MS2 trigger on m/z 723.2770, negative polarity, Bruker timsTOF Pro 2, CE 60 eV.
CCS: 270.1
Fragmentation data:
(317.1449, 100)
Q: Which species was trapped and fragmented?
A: [2M-H]-
Q: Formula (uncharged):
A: C17H22N4O3S
Q: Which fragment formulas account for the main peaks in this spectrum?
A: 317.1449 C16H21N4OS-
Q: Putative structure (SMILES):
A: CC(C)(C)c1cc(C(=O)N2CCC(c3ncc(C(=O)O)s3)CC2)[nH]n1
